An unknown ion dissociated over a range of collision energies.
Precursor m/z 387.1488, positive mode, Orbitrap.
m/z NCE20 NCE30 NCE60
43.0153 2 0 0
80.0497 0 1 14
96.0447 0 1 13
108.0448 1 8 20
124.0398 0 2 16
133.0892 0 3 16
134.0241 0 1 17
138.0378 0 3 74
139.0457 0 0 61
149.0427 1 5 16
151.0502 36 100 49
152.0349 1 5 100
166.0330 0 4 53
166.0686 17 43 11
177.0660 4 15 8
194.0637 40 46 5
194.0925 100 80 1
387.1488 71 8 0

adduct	[M+H]+
fragments	194.0925 C9H12N3O2+; 194.0637 C10H12NOS+; 177.0660 C9H9N2O2+; 166.0686 C9H12NS+; 166.0330 C8H8NOS+; 151.0502 C7H7N2O2+; 149.0427 C9H9S+; 139.0457 C7H9NS+
formula	C19H22N4O3S
smiles	C1CC(c2nc(C)c(CC(=O)N3CC4CC3C4c3ocnc3C(N)=O)s2)C1
